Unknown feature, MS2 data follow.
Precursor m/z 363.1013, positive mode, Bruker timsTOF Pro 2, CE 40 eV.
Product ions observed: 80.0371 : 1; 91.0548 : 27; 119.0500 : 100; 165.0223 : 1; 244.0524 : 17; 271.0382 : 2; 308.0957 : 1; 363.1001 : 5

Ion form [M+H]+; neutral M computed as 363.1013 - 1.0073 = 362.0940.
Elemental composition C20H15ClN4O (+1.6 ppm, RDBE 15), picked from 124 formulas within 10 ppm.
Reading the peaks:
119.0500 C8H7O+, loss of C12H9ClN4
91.0548 C7H7+, loss of C13H9ClN4O
Confirmed: Cc1ccc(C(=O)Nc2c(-c3ccc(Cl)cc3)nc3ncccn23)cc1 (C20H15ClN4O).
